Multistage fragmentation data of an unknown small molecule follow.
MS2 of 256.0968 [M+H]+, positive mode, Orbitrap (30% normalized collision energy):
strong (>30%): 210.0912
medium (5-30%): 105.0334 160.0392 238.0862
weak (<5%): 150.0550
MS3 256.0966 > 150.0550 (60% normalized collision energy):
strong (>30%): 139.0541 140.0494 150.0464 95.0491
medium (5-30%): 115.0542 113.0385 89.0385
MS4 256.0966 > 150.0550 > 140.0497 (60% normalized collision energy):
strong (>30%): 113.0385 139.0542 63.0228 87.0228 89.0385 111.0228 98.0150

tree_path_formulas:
C15H14NO3+ -(C7H6O)-> C8H8NO2+
Formula	C15H13NO3
Class	Benzophenones
Smiles	Nc1c(CC(=O)O)cccc1C(=O)c1ccccc1
Name	Amfenac
